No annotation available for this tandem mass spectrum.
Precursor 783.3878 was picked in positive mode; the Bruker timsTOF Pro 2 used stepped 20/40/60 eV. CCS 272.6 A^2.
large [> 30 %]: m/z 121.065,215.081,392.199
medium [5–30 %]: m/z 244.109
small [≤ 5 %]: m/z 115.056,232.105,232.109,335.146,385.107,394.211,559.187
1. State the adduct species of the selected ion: [2M+H]+
2. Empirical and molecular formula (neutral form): C23H25N3O3
3. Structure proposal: COc1ccc(Cn2cc(C(=O)NCC3CCOC3c3ccccc3)cn2)cc1
4. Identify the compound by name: 1-[(4-methoxyphenyl)methyl]-N-{[(2R,3S)-2-phenyloxolan-3-yl]methyl}-1H-pyrazole-4-carboxamide
